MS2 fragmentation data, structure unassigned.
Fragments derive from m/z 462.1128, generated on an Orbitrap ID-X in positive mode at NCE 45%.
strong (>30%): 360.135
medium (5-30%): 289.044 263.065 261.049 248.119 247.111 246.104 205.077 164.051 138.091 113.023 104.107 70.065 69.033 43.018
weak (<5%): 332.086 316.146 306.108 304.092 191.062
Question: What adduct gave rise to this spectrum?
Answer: [M+H]+
Question: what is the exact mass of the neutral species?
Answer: 461.1057
Question: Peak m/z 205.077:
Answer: C11H10FN2O+
Question: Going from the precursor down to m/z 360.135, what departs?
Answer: C3H2O2S
Question: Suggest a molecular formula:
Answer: C21H20FN3O6S
Question: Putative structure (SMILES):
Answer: Cc1oc(=O)oc1CN1CCN(c2cc3c(cc2F)c(=O)c(C(=O)O)c2n3C(C)S2)CC1
Question: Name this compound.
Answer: Prulifloxacin
